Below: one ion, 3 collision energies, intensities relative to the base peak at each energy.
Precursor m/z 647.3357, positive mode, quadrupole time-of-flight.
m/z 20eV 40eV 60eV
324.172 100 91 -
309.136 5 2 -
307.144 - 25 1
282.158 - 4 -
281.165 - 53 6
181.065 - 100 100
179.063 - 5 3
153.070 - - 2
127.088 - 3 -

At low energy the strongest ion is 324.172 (C19H22N3O2+), but at high energy 181.065 (C13H9O+) outgrows it.
Question: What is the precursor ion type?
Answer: [2M+H]+
Question: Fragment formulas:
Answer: 324.172 C19H22N3O2+; 307.144 C19H19N2O2+; 281.165 C18H21N2O+; 181.065 C13H9O+
Question: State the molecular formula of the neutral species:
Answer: C19H21N3O2
Question: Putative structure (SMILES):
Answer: NC(=O)N1CCCN(C(=O)c2ccc(-c3ccccc3)cc2)CC1
